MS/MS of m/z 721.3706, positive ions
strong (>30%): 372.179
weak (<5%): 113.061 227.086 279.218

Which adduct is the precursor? [2M+Na]+. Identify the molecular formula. C20H23N5O. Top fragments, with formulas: 372.179 C20H23N5NaO+. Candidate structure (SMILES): n1nc2ccccn2c1C(C)NC(=O)C1CCCN1Cc1ccccc1. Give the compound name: 1-benzyl-N-(1-{[1,2,4]triazolo[4,3-a]pyridin-3-yl}ethyl)pyrrolidine-2-carboxamide. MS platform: Bruker timsTOF Pro 2. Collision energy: stepped 20/40/60 eV. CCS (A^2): 267.0.
